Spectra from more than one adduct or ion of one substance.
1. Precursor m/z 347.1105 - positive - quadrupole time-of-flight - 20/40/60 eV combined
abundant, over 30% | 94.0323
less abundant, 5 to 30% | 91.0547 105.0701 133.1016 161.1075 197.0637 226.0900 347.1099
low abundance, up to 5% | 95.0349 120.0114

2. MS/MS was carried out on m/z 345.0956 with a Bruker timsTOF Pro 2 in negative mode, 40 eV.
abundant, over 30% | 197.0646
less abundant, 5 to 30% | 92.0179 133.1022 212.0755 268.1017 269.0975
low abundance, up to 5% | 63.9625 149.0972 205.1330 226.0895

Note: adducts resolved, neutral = 346.1032 from 347.1105 as [M+H]+; 346.1029 from 345.0956 as [M-H]-.
Identify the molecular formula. C14H22N2O4S2
Interpreted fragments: from the [M+H]+ precursor, 226.0900 C11H16NO2S+; 197.0637 C10H13O2S+; 133.1016 C10H13+; 94.0323 C2H8NOS+
Inferred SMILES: CC(C)(C)c1ccc(S(=O)(=O)NCC(=O)N=S(C)(C)=O)cc1
